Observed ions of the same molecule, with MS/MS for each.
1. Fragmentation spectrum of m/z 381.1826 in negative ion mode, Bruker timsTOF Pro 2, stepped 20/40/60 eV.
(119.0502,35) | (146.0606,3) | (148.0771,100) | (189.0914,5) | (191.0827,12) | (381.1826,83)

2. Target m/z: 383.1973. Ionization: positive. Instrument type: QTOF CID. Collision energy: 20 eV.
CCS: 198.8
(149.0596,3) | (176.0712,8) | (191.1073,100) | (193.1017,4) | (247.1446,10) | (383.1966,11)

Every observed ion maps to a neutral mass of 382.1899 from 381.1826 as [M-H]-, 382.1900 from 383.1973 as [M+H]+.
Q: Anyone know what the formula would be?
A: C22H26N2O4
Q: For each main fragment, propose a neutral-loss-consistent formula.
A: from the [M-H]- precursor, 191.0827 C10H11N2O2-, 189.0914 C12H13O2-, 148.0771 C9H10NO-, 119.0502 C8H7O-
Q: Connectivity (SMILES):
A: CC(C)C(NC(=O)N1CCc2ccc(O)cc2C1)c1ccc2c(c1)OCCO2
Q: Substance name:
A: N-[1-(2,3-dihydro-1,4-benzodioxin-6-yl)-2-methylpropyl]-7-hydroxy-1,2,3,4-tetrahydroisoquinoline-2-carboxamide
